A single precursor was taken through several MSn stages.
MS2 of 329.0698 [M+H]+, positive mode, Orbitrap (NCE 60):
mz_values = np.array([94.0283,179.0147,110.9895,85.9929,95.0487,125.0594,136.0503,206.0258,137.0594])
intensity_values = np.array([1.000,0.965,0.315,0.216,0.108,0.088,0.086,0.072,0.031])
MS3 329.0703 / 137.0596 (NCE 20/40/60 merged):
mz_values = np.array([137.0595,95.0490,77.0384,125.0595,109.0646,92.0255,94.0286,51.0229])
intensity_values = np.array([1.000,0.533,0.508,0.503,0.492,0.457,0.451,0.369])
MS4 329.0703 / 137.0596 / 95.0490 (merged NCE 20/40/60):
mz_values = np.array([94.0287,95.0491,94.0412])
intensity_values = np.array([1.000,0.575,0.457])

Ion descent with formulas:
C15H13N4O3S+, minus C7H4N4OS gives C8H9O2+, minus C2H2O gives C6H7O+
1. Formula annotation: C15H12N4O3S
2. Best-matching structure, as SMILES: COc1cccc(OCc2nn3c(-c4ccco4)nnc3s2)c1
